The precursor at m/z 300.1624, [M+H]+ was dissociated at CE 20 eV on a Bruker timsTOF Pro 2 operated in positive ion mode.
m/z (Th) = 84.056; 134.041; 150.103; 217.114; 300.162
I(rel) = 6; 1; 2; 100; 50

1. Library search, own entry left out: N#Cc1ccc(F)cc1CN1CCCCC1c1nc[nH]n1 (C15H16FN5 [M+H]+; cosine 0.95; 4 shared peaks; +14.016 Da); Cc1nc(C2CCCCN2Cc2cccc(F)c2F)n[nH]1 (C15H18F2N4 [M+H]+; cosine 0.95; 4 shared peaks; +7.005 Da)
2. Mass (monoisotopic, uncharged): 299.1546
3. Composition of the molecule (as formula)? C16H18FN5
4. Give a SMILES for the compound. c1c(C#N)ccc(CN2CCCCC2c2n[nH]c(C)n2)c1F
